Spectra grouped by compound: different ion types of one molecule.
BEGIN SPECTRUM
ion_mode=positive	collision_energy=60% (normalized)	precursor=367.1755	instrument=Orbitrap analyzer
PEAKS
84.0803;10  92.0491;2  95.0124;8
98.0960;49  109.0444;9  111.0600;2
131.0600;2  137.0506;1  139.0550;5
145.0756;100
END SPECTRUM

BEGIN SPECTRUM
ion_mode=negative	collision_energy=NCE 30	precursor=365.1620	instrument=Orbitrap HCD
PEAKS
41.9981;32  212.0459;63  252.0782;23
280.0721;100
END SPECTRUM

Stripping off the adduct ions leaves 366.1682 from 367.1755 as [M+H]+; 366.1693 from 365.1620 as [M-H]-.
FORMULA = C20H22N4O3
FRAGMENTS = from the [M-H]- precursor, 280.0721 C15H10N3O3-, 252.0782 C14H10N3O2-, 212.0459 C11H6N3O2-, 41.9981 CNO-
SMILES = O=C(NCc1nc2ccccc2n1CC(=O)N1CCCCC1)c1ccco1
